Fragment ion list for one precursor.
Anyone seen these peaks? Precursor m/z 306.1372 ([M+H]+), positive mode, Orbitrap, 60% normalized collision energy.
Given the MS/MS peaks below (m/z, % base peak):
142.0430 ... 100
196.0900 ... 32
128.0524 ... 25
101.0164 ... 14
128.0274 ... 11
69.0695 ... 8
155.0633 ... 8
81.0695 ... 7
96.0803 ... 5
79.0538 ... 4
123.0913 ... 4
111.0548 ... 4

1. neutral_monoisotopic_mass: 305.1310
2. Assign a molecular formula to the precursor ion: C14H20N5OS+
3. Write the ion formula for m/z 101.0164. C3H5N2S+
4. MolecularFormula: C14H19N5OS
5. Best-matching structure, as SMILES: Cc1cnc(OCC2CCCN(c3nc(C)ns3)C2)nc1
